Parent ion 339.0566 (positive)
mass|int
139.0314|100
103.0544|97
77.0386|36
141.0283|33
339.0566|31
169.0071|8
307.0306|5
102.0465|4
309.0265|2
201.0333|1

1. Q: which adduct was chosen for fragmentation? [M+H]+
2. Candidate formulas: C15H15ClN2O3S (+0.4 ppm), C10H10ClF3N6O2 (-3.7 ppm), C8H18Cl2FN4O3P (+4.6 ppm); 121 CHNOPSFCl formulas within 10 ppm
3. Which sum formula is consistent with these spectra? C15H15ClN2O3S
4. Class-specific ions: 77.0386 = phenyl
5. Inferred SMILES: COC(=O)c1c(SCCc2ccccc2Cl)nc(=O)[nH]c1C
6. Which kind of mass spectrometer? Bruker timsTOF Pro 2
7. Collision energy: 20/40/60 eV combined
8. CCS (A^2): 169.3
